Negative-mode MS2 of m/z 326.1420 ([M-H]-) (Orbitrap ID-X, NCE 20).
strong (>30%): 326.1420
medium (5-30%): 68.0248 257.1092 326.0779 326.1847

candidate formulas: C17H18FN5O (-0.8 ppm), C9H20ClF2N9 (-1.7 ppm), C19H22ClN3 (-2.9 ppm), C12H27ClN3O3P (+4.3 ppm); 19 CHNOPSFCl formulas within 5 ppm
formula: C17H18FN5O
fragments: 257.1092 C15H14FN2O-, 68.0248 C2H2N3-
groups: amide, benzene ring, indole, piperidine, aryl fluoride
smiles: O=C(c1cc2cc(F)ccc2[nH]1)N1CCCC(Cn2ccnn2)C1
